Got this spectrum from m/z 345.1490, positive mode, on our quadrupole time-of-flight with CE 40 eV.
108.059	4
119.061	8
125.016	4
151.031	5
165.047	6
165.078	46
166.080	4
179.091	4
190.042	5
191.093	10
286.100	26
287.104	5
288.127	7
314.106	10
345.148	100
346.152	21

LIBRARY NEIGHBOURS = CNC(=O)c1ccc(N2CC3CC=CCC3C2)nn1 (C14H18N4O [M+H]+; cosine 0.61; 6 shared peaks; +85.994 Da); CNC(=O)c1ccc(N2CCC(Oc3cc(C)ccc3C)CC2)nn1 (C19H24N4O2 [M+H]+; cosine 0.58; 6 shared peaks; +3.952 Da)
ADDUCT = [M+H]+
CANDIDATE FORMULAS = C18H21ClN4O (+3.9 ppm), C17H22F2O5 (-5.2 ppm), C21H17FN4 (-5.8 ppm), C8H16F4N10O (-8.0 ppm); 69 CHNOPSFCl formulas within 10 ppm
FORMULA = C18H21ClN4O
FRAGMENTS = 314.106 C17H17ClN3O+; 191.093 C9H11N4O+; 165.078 C7H9N4O+
SMILES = CNC(=O)c1ccc(N2CCC(C)(c3cccc(Cl)c3)CC2)nn1
